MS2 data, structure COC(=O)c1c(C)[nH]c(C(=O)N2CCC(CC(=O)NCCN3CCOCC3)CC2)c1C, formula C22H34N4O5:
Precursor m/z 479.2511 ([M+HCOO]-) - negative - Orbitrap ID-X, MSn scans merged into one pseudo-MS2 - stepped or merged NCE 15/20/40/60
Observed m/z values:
dominant, above 30% of base peak at m/z 41.998 [CNO-], 141.103 [C7H13N2O-], 152.071 [C8H10NO2-], 195.077 [C9H11N2O3-], 303.135 [C16H19N2O4-], 433.246 [C22H33N4O5-].
intermediate, 5-30% at m/z 68.050 [C4H6N-], 124.077 [C7H10NO-], 137.048 [C7H7NO2-], 167.119 [C9H15N2O-], 177.067 [C9H9N2O2-], 221.093 [C11H13N2O3-], 224.176 [C12H22N3O-], 254.187 [C13H24N3O2-].
minor, below 5% at m/z 207.077 [C10H11N2O3-], 277.155 [C15H21N2O3-].
